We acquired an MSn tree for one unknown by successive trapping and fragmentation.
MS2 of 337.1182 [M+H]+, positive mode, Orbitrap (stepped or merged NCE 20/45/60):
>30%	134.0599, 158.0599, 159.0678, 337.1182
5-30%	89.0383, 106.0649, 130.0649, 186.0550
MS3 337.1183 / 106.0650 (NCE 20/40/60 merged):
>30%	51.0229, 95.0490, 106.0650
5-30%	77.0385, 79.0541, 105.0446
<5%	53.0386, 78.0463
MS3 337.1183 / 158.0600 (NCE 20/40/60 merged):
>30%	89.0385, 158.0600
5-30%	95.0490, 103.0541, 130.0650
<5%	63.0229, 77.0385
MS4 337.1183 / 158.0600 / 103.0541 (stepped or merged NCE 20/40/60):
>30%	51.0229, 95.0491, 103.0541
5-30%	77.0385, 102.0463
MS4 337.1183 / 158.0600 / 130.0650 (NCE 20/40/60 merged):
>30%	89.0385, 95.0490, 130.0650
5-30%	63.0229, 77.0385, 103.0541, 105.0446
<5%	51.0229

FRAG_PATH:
C19H17N2O4+, minus C12H9NO4 gives C7H8N+
C19H17N2O4+, minus C9H9NO3 gives C10H8NO+, minus C2HNO gives C8H7+
C19H17N2O4+, minus C9H9NO3 gives C10H8NO+, minus CO gives C9H8N+
Anyone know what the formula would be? C19H16N2O4. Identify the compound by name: CeMMEC13. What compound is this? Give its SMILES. Cn1c(=O)cc(C(=O)Nc2ccc3c(c2)OCCO3)c2ccccc21.
